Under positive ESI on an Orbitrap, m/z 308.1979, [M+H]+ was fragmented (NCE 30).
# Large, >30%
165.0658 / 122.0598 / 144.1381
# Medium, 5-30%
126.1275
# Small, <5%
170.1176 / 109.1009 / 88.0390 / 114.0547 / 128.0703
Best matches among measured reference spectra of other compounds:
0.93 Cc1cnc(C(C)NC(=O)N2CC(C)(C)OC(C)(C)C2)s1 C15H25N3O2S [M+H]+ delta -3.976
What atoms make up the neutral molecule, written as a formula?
C16H25N3O3
Annotated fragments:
165.0658 C8H9N2O2+; 144.1381 C8H18NO+; 126.1275 C8H16N+; 122.0598 C7H8NO+
Report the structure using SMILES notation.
n1cc(OC)ccc1CNC(=O)N1CCC(O)CC(C)(C)C1
